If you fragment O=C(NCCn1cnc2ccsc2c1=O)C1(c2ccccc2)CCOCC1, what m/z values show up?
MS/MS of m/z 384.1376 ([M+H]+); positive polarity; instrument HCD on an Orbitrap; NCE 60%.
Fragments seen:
large, > 30 % | 91.0538 [C7H7+],105.0695 [C8H9+],117.0695 [C9H9+],131.0852 [C10H11+],143.0852 [C11H11+],161.0958 [C11H13O+],179.0273 [C8H7N2OS+]
medium, 5–30 % | 72.0440 [C3H6NO+],83.0488 [C5H7O+],103.0539 [C8H7+],128.0617 [C10H8+],133.0644 [C9H9O+],133.1008 [C10H13+],153.0114 [C6H5N2OS+],232.1333 [C14H18NO2+]
small, ≤ 5 % | 44.0493 [C2H6N+],55.0540 [C4H7+],105.0331,115.0539 [C9H7+],129.0694 [C10H9+]
